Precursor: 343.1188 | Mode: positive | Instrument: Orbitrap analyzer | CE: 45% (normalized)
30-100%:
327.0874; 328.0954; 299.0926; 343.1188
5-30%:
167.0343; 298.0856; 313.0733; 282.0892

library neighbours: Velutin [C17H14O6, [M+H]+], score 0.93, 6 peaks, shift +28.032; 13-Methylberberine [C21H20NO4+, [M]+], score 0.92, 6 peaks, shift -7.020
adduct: [M+H]+
neutral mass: 342.1103
candidate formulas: C12H24ClFN4S2 (+0.1 ppm), C19H18O6 (+3.5 ppm), C11H23ClN4O4S (-3.9 ppm); 40 CHNOPSFCl formulas within 5 ppm
formula: C19H18O6
precursor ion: C19H19O6+
neutral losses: CH3 (a methyl radical) to 328.0954
class: Phenylpropanoids and polyketides > Flavonoids > O-methylated flavonoids
np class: Shikimates and Phenylpropanoids; Flavonoids
name: 5,7,3',4'-Tetramethoxyflavone
smiles: c12c(OC)cc(OC)cc1oc(-c1ccc(OC)c(OC)c1)cc2=O
reported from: Kaempferia parviflora, Boesenbergia rotunda, among others
